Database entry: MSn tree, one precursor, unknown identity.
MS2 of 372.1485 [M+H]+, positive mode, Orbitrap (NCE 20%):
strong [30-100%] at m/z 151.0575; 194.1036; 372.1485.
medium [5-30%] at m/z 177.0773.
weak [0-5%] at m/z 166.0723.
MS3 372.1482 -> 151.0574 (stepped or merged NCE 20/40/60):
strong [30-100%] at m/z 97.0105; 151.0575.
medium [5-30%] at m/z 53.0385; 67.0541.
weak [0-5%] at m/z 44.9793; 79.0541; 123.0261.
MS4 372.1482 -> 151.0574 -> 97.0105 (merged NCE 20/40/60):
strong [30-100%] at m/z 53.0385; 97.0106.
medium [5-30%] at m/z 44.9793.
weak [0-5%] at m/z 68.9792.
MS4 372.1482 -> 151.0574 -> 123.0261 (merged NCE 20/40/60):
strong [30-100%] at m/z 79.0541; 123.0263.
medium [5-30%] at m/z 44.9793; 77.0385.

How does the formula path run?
C18H22N5O2S+ -(C9H11N5O2)-> C9H11S+ -(C4H6)-> C5H5S+
C18H22N5O2S+ -(C9H11N5O2)-> C9H11S+ -(C2H4)-> C7H7S+
formula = C18H21N5O2S
smiles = CCOc1nccn2c(CNC(=O)C3(c4cccs4)CCCC3)nnc12
